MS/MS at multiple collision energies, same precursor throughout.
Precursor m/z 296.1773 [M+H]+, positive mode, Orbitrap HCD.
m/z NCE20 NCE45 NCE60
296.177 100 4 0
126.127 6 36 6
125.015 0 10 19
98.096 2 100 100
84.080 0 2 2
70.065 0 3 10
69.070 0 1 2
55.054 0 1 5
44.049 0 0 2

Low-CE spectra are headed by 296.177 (C17H27ClNO+); high-CE spectra are headed by 98.096 (C6H12N+).
{"fragments": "126.127 C8H16N+; 125.015 C7H6Cl+; 98.096 C6H12N+", "formula": "C17H26ClNO", "smiles": "Clc1ccc(CCCOCCCN2CCCCC2)cc1", "name": "Pitolisant"}
